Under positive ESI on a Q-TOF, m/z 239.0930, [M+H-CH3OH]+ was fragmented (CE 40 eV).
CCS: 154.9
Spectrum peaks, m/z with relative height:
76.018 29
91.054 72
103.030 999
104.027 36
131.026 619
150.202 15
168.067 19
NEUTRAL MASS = 270.1117
FRAGMENTS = 131.026 C7H3N2O+, 103.030 C6H3N2+
FORMULA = C14H14N4O2
GROUPS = methoxy, nitrile, pyridine
SMILES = COC(C)(c1noc(-c2ccc(C#N)nc2)n1)C1CC1
